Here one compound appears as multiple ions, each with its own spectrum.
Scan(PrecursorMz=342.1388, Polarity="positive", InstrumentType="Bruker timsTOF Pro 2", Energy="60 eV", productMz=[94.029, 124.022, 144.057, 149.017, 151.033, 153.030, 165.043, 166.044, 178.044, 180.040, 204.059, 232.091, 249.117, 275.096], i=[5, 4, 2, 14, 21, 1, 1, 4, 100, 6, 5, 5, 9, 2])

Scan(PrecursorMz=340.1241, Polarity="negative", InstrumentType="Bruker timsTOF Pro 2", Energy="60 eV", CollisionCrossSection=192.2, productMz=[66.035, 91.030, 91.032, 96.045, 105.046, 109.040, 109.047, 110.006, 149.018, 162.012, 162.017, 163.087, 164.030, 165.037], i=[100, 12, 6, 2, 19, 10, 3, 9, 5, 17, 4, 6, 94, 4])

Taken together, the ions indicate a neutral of 341.1315 from 342.1388 as [M+H]+; 341.1314 from 340.1241 as [M-H]-.
formula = C17H19N5OS
fragments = from the [M-H]- precursor, 164.030 C7H6N3S-, 162.012 C7H4N3S-, 105.046 C6H5N2-, 91.030 C5H3N2-, 66.035 C4H4N-
smiles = Cc1cc2c(N3CCC(NC(=O)c4ccc[nH]4)CC3)ncnc2s1
